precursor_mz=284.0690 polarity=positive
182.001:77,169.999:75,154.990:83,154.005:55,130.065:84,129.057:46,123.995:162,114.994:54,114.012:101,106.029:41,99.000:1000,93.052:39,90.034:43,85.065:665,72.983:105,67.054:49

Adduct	[M+H]+
Neutral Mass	283.0611
Formula	C13H14ClNO4
Smiles	c1c(Cl)cc(NC(=O)C2CCCCO2)cc1C(=O)O
Name	3-chloro-5-(oxane-2-amido)benzoic acid
Instrument	Bruker timsTOF Pro 2
Collision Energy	60 eV
Ccs	168.1
